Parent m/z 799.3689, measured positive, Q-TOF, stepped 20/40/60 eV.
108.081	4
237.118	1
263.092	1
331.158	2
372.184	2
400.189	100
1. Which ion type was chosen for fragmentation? [2M+H]+
2. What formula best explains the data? C22H21N7O
3. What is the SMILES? c1cccc(-c2n[nH]c(-c3ccc(NC(=O)C4CCc5nnn(C)c5C4)cc3)n2)c1
